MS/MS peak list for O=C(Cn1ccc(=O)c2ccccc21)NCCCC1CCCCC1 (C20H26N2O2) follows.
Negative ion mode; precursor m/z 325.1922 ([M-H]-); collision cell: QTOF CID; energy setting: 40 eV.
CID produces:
mz[158.0609]=100 C10H8NO-
mz[157.0537]=33 C10H7NO-
mz[144.0449]=29 C9H6NO-
mz[128.0505]=25 C9H6N-
mz[102.0348]=21
mz[103.0541]=4
mz[130.0655]=4 C9H8N-
Ion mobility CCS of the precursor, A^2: 184.1
